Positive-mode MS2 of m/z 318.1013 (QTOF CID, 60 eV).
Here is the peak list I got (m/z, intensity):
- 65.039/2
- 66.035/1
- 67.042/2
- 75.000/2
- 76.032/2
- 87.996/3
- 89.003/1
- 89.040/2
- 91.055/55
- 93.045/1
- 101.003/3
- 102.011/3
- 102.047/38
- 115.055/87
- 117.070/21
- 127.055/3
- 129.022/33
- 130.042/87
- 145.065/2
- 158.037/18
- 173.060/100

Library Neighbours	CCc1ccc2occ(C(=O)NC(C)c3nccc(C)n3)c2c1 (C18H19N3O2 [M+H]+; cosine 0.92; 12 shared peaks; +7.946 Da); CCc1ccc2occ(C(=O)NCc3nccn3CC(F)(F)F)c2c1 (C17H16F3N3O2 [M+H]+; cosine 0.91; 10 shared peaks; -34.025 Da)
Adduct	[M+H]+
Neutral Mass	317.0931
Formula	C16H16ClN3O2
Precursor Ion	C16H17ClN3O2+
Fragments	173.060 C11H9O2+, 129.022 C5H6ClN2+, 127.055 C10H7+, 117.070 C9H9+, 115.055 C9H7+, 102.047 C8H6+, 91.055 C7H7+
Diagnostic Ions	91.055 = benzyl/tropylium
Smiles	CCc1ccc2occ(C(=O)NCc3nn(C)cc3Cl)c2c1
